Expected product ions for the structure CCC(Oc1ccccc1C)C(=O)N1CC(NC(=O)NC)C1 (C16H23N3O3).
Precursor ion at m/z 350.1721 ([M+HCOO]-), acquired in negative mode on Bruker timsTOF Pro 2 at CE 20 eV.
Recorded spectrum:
304.166 85
247.145 100
218.130 92
161.108 13
141.067 4
107.051 27
